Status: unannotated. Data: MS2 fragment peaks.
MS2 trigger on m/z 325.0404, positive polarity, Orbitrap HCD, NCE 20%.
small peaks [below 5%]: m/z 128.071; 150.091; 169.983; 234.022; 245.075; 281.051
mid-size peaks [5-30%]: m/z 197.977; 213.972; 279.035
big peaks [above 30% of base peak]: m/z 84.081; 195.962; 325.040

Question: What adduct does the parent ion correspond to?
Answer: [M+H]+
Question: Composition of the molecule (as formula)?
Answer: C14H13ClN2O3S
Question: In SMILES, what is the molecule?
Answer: O=C(O)C1CCCCN1C(=O)c1sc2ncccc2c1Cl
